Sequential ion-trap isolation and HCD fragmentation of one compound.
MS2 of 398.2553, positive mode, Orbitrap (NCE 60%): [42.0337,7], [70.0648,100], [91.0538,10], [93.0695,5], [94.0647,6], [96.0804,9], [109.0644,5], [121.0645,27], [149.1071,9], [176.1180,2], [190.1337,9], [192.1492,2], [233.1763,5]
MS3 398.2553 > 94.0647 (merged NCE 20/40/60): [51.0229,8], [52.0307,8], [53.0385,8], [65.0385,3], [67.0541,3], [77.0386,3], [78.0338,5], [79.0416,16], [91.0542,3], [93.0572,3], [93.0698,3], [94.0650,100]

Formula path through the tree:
C22H32N5O2+ -(C16H24N4O2)-> C6H8N+
Adduct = [M+H]+
Formula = C22H31N5O2
Name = N-[(2-methoxyphenyl)methyl]-2-(4-{3-methyl-5H,6H,7H,8H-imidazo[1,5-a]pyrazin-1-yl}piperidin-1-yl)acetamide
Smiles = N1CCn2c(C)nc(C3CCN(CC(=O)NCc4ccccc4OC)CC3)c2C1
